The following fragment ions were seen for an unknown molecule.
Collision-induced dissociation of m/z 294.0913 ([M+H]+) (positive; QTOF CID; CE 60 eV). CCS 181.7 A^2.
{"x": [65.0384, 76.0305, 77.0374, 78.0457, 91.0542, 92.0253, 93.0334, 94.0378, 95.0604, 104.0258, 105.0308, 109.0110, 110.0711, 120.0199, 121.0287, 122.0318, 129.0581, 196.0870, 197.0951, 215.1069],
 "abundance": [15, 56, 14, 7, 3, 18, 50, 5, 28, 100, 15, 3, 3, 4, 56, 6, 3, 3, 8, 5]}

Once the [M+H]+ adduct is accounted for, M = 294.0913 - 1.0073 = 293.0840 Da.
Elemental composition C13H15N3O3S (+2.1 ppm, RDBE 8), picked from 42 formulas within 10 ppm.
Proposed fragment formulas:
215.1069 C12H13N3O+, loss of CH3O2S
197.0951 C12H11N3+, loss of CH5O3S
120.0199 C5H2N3O+, loss of C8H14O2S
110.0711 C5H8N3+, loss of C8H8O3S
104.0258 C5H2N3+, loss of C8H14O3S
95.0604 C5H7N2+, loss of C8H9NO3S
92.0253 C4H2N3+, loss of C9H14O3S
78.0457 C6H6+, loss of C7H10N3O3S
76.0305 C6H4+, loss of C7H12N3O3S
Conclusion: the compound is Cc1n[nH]c(C)c1NC(=O)c1ccc(S(C)(=O)=O)cc1, formula C13H15N3O3S.
